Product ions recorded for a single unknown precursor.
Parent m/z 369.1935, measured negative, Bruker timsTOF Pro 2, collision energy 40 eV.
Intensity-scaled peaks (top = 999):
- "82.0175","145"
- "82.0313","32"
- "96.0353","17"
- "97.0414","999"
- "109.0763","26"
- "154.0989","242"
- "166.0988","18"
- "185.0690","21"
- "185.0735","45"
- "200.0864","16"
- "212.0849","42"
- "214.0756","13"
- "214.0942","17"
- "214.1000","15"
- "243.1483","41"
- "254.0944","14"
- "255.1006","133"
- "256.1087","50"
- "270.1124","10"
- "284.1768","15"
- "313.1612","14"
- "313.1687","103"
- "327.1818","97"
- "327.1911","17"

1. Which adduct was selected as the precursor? [M-H]-
2. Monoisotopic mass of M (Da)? 370.2005
3. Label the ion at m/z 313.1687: C17H21N4O2-
4. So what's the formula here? C20H26N4O3
5. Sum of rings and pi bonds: 10
6. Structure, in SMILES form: CCCCC(Nc1ccc2c(c1)CCCC(=O)N2)C(=O)Nc1cc(C)on1
